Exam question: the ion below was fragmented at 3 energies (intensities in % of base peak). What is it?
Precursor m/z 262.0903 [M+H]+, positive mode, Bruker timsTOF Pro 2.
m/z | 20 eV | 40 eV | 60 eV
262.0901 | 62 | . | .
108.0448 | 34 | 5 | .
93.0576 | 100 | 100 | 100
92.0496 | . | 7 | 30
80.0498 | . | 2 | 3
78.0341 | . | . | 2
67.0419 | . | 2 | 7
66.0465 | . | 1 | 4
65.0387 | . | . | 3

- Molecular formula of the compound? C14H15NO2S
- Report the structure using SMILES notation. Cc1ccc(S(=O)(=O)Cc2ccncc2)cc1C
